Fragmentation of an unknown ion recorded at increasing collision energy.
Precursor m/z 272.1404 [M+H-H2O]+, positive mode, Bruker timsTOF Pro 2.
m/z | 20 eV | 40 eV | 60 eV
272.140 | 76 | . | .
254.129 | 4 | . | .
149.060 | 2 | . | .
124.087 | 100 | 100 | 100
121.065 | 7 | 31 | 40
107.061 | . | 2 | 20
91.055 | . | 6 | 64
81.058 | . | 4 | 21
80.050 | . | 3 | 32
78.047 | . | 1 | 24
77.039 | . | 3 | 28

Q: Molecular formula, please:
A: C15H19N3O3
Q: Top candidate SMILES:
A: n1(C)cncc1C1CC1C(=O)NC1CC2CC2(C(=O)O)C1
